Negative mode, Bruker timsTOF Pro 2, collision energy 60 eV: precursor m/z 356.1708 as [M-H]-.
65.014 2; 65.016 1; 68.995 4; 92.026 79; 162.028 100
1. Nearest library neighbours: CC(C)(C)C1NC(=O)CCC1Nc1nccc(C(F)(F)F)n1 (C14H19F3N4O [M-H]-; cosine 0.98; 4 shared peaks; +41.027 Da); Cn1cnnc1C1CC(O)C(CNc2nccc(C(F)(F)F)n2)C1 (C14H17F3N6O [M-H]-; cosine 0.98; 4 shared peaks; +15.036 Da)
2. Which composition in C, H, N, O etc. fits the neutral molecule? C16H22F3N5O
3. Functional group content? amide, secondary amine, piperidine, pyrimidine, trifluoromethyl
4. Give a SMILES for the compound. O=C(NCCNc1nccc(C(F)(F)F)n1)C1CC1C1CCNCC1
5. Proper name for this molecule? (1R,2S)-2-(piperidin-4-yl)-N-(2-{[4-(trifluoromethyl)pyrimidin-2-yl]amino}ethyl)cyclopropane-1-carboxamide
